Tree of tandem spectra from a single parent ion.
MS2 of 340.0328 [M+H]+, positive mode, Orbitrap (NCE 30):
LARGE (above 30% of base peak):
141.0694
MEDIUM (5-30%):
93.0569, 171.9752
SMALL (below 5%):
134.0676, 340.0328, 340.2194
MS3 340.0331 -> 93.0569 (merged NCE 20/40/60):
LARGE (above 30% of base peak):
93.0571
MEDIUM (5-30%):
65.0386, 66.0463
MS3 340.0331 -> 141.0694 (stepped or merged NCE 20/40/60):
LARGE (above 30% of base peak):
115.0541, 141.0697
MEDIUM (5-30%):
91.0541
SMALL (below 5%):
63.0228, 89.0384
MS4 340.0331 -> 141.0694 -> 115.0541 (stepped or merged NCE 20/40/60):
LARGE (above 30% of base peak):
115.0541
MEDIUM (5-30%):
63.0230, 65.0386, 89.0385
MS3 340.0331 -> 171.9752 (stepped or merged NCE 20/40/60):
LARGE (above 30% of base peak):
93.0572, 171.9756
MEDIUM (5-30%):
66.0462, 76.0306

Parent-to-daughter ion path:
C18H15BrNO+ -(C12H8BrO)-> C6H7N+
C18H15BrNO+ -(C7H6BrNO)-> C11H9+ -(C2H2)-> C9H7+
C18H15BrNO+ -(C12H8O)-> C6H7BrN+
1. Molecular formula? C18H14BrNO
2. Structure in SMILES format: O=C(Cc1ccc2ccccc2c1)Nc1cccc(Br)c1
